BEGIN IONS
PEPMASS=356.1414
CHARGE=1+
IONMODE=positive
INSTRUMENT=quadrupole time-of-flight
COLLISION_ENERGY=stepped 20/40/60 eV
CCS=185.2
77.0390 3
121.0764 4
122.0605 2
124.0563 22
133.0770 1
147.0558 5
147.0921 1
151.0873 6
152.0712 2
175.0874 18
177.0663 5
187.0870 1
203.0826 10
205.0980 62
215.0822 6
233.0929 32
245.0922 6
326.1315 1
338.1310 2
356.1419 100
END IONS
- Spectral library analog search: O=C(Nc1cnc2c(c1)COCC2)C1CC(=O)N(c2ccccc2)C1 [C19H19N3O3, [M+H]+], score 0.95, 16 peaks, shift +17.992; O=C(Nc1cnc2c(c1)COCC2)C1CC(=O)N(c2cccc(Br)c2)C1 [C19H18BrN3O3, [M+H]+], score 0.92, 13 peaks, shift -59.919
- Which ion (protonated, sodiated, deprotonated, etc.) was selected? [M+H]+
- MONOISOTOPIC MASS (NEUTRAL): 355.1332
- Formulas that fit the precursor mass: C13H23ClF5NO2 (+1.1 ppm), C10H20F2N7O3P (+2.2 ppm), C19H18FN3O3 (+2.5 ppm), C14H19ClFN7O (+5.0 ppm), C14H27ClFN3S2 (+6.3 ppm); 71 CHNOPSFCl formulas within 10 ppm
- What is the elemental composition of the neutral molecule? C19H18FN3O3
- Assign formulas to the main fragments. 245.0922 C13H13N2O3+, 233.0929 C12H13N2O3+, 124.0563 C7H7FN+
- Elucidated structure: c1(NC(=O)C2CC(=O)N(c3ccccc3F)C2)cnc2c(c1)COCC2
